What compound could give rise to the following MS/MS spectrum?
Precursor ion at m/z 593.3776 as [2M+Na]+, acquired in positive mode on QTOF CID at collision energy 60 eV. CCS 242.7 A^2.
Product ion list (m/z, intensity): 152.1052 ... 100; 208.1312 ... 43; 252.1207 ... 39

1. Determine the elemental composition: C15H27NO4
2. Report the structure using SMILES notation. COC1CN(C(=O)C(C)C(=O)OC(C)(C)C)CCC1C
